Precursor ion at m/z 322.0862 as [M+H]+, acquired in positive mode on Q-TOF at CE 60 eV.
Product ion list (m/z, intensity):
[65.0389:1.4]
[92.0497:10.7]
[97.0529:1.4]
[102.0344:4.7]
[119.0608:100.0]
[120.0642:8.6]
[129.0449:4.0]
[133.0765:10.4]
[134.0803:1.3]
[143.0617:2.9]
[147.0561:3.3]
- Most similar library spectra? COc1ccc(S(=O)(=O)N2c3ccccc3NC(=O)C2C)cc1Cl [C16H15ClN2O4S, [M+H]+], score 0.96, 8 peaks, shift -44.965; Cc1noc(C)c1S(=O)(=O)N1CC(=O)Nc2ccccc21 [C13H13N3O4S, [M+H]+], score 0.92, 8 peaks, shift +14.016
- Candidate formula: C14H15N3O4S
- Label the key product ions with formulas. 133.0765 C8H9N2+; 119.0608 C7H7N2+; 92.0497 C6H6N+
- What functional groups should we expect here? lactam, aniline nitrogen, sulfonamide, benzene ring
- Please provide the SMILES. Cc1noc(C)c1S(=O)(=O)N1c2ccccc2NC(=O)C1C
